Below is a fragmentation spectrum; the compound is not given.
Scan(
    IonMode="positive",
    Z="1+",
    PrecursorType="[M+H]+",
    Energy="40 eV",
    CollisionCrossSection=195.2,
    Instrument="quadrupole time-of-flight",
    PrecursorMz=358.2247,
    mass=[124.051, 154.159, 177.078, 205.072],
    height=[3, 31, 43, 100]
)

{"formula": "C19H27N5O2", "groups": "amide; pyrrolidine; pyrazole; pyrimidine", "smiles": "C1CCCCC1C1CCN(C(=O)CCc2nc3c(cnn3C)c(=O)[nH]2)C1"}
